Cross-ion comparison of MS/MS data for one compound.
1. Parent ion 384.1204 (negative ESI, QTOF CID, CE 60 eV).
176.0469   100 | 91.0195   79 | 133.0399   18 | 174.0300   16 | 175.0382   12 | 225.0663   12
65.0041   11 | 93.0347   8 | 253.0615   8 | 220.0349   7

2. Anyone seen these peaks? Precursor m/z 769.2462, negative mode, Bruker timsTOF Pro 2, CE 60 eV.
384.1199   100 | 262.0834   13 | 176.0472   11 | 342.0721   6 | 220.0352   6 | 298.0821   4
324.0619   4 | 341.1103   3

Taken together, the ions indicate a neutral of 385.1277 from 384.1204 as [M-H]-; 385.1267 from 769.2462 as [2M-H]-.
{"formula": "C19H19N3O6", "fragments": "from the [2M-H]- precursor, 384.1199 C19H18N3O6-; 342.0721 C16H12N3O6-; 262.0834 C12H12N3O4-; 220.0352 C9H6N3O4-; 176.0472 C8H6N3O2-", "smiles": "CC1=C(C(=O)OC(C)C)C(c2ccc3c(c2)OCO3)c2c([nH]c(=O)[nH]c2=O)N1", "name": "propan-2-yl 5-(1,3-dioxaindan-5-yl)-7-methyl-2,4-dioxo-1H,2H,3H,4H,5H,8H-pyrido[2,3-d]pyrimidine-6-carboxylate"}
